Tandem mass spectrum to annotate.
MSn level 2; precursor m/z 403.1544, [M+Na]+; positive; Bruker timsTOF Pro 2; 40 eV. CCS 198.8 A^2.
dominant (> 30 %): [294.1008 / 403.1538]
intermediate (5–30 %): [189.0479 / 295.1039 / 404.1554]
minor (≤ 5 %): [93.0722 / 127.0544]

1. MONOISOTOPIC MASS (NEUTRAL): 380.1649
2. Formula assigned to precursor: C21H21FN4NaO2+
3. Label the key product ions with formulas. 294.1008 C15H14FN3NaO+
4. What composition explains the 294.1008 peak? C15H14FN3NaO+
5. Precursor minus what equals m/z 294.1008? C6H7NO
6. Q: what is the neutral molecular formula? C21H21FN4O2
7. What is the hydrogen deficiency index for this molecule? 13
8. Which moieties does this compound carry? amide; benzene ring; pyridine; piperidine; pyrazole; aryl fluoride
9. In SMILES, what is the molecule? c1ccc(F)c(-n2ccc(C(=O)N3CCC(Oc4ncccc4C)CC3)n2)c1
